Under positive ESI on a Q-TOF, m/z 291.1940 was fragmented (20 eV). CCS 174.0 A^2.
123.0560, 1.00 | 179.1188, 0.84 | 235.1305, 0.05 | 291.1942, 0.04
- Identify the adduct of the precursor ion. [M+H]+
- What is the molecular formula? C14H22N6O
- SMILES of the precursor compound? CC(C)(C)n1ncc(C(=O)NC(C)c2nc[nH]n2)c1CC
